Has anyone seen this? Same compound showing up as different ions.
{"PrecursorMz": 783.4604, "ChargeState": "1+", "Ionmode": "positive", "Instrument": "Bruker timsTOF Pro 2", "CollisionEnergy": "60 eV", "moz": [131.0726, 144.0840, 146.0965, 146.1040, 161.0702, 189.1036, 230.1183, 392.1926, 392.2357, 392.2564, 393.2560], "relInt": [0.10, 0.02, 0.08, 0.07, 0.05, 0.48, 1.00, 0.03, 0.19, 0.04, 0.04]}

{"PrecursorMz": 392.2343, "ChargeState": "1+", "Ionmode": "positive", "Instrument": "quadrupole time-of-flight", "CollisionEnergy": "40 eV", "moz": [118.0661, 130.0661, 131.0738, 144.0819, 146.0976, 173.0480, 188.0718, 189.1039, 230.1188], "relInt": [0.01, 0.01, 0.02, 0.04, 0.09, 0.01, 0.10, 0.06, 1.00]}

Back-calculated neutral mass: 391.2266 from 783.4604 as [2M+H]+; 391.2270 from 392.2343 as [M+H]+.
Elemental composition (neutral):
C24H29N3O2
Major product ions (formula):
from the [2M+H]+ precursor, 230.1183 C14H16NO2+; 189.1036 C11H13N2O+; 161.0702 C9H9N2O+; 146.0965 C10H12N+; 131.0726 C9H9N+
What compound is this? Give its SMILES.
CCCn1c(C)c(C(=O)N2CCC(c3ccncc3)CC2)c2cc(OC)ccc21
